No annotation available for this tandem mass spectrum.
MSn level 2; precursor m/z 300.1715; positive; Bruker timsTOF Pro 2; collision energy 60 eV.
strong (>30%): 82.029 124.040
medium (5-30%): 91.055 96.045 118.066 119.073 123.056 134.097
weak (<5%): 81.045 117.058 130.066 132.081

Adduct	[M+H]+
Neutral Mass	299.1634
Fragments	124.040 C6H6NO2+, 123.056 C6H7N2O+, 82.029 C4H4NO+
Formula	C17H21N3O2
Groups	amide; aniline nitrogen; benzene ring; piperazine
Smiles	Cc1cccc(N2CCN(C(=O)c3nc(C)oc3C)CC2)c1
Name	1-(2,5-dimethyl-1,3-oxazole-4-carbonyl)-4-(3-methylphenyl)piperazine
